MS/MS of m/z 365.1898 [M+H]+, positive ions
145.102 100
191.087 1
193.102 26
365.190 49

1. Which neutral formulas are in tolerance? C19H28N2O3S (+1.3 ppm), C17H30FO5P (+2.8 ppm), C15H27F2N4O2P (-4.0 ppm), C21H29ClO3 (+5.5 ppm); 59 CHNOPSFCl formulas within 10 ppm
2. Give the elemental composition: C19H28N2O3S
3. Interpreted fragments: 145.102 C11H13+
4. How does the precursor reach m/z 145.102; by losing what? C8H16N2O3S
5. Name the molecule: N-{[1-(2-methyl-1,2,3,4-tetrahydronaphthalene-2-carbonyl)piperidin-4-yl]methyl}methanesulfonamide
6. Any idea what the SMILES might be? CC1(C(=O)N2CCC(CNS(C)(=O)=O)CC2)CCc2ccccc2C1
7. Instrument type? Bruker timsTOF Pro 2
8. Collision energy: 20 eV
9. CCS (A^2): 183.2
